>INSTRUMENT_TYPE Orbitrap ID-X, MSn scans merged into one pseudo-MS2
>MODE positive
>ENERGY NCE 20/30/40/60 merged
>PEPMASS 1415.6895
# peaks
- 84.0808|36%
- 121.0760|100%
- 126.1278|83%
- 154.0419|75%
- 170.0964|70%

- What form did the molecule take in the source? [M+H]+
- Neutral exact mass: 1414.6841
- Formula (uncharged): C72H95ClN14O14
- MS2 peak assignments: 121.0760 C7H9N2+; 84.0808 C5H10N+
- What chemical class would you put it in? Carboxylic acids and derivatives / Amino acids, peptides, and analogues
- What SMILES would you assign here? CC(=O)NC(Cc1ccc2ccccc2c1)C(=O)NC(Cc1ccc(Cl)cc1)C(=O)NC(Cc1cccnc1)C(=O)NC(CO)C(=O)N(C)C(Cc1ccc(O)cc1)C(=O)NC(CC(N)=O)C(=O)NC(CC(C)C)C(=O)NC(CCCCNC(C)C)C(=O)N1CCCC1C(=O)NC(C)C(N)=O
- Name: Abarelix
